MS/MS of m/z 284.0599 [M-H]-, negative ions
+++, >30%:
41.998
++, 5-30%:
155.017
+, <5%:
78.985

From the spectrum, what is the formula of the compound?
C12H15NO5S
MS2 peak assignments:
155.017 C7H7O2S-; 78.985 CH3O2S-; 41.998 CNO-
What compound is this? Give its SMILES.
CC(CNC(=O)c1ccc(S(C)(=O)=O)cc1)C(=O)O
Which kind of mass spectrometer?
Orbitrap ID-X
Which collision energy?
NCE 60%
